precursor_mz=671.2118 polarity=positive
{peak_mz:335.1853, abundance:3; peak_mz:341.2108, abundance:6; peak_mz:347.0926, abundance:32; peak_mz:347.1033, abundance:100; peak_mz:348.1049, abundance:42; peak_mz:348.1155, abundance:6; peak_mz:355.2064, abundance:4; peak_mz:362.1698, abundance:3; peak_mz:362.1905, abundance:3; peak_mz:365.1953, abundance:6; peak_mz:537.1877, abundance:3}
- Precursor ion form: [2M+Na]+
- Which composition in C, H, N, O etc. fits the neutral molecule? C18H16N2O4
- Which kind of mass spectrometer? Bruker timsTOF Pro 2
- Energy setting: 20 eV
- Collision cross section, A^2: 254.2
